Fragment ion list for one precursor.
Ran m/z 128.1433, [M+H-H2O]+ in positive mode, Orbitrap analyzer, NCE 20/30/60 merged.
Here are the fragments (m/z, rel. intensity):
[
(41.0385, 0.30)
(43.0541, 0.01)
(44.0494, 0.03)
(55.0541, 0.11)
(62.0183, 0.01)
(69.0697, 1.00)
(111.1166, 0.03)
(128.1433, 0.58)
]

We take [M+H-H2O]+, so the intact neutral weighs 128.1433 + 17.0033 = 145.1466 Da.
A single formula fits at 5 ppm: C8H19NO (-0.5 ppm; RDBE 0).
Sub-formulas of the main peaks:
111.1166 C8H15+, loss of ammonia (H3N)
69.0697 C5H9+, loss of C3H9N
55.0541 C4H7+, loss of C4H11N
44.0494 C2H6N+, loss of C6H12
41.0385 C3H5+, loss of C5H13N
Class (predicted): Organooxygen compounds / Alcohols and polyols
Spectrum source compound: CC(N)CCCC(C)(C)O, C8H19NO.
